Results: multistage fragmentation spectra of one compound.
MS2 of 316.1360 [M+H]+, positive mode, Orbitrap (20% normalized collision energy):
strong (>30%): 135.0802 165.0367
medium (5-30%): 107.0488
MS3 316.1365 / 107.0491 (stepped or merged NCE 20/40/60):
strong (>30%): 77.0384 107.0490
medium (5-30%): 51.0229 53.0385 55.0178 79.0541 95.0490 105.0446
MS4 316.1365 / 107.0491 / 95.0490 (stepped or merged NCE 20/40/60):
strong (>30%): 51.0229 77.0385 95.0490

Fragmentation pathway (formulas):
C18H22NO2S+, minus C11H15NOS gives C7H7O+, minus C gives C6H7O+
FORMULA: C18H21NO2S
SMILES: CCOc1ccc(CNC(=O)c2cc3c(s2)CCCC3)cc1
